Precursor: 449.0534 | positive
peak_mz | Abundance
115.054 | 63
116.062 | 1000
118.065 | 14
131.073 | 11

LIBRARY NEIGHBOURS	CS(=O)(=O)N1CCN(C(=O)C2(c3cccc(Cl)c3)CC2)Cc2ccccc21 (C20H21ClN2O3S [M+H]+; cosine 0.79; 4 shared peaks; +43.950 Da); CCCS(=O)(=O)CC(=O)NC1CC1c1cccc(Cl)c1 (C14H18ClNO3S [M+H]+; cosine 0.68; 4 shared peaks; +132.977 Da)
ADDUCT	[M+H]+
FORMULA	C20H21BrN2O3S
FRAGMENTS	116.062 C9H8+, 115.054 C9H7+
SMILES	CS(=O)(=O)N1CCN(C(=O)C2(c3cccc(Br)c3)CC2)Cc2ccccc21
INSTRUMENT	Orbitrap ID-X
COLLISION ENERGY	NCE 60%
